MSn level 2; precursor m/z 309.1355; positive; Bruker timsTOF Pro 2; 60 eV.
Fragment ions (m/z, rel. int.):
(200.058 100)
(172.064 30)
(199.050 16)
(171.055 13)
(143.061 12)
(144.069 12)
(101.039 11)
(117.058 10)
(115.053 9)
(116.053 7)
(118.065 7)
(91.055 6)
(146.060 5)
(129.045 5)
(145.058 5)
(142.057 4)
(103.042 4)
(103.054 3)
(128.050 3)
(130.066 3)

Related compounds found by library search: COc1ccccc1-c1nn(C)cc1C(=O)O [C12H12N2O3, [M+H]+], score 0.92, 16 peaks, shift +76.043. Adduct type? [M+H]+. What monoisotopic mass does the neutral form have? 308.1273. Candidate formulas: C14H17FN4O3 (-0.8 ppm), C17H16N4O2 (+2.9 ppm), C9H20F4N4OS (-3.8 ppm); 35 CHNOPSFCl formulas within 10 ppm. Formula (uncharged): C17H16N4O2. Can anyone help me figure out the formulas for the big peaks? 200.058 C11H8N2O2+; 199.050 C11H7N2O2+; 172.064 C10H8N2O+. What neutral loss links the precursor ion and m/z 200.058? C6H9N2. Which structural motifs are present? amide, methoxy, benzene ring, pyridine, pyrazole. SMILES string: COc1ccccc1-c1nn(C)cc1C(=O)Nc1ccncc1.
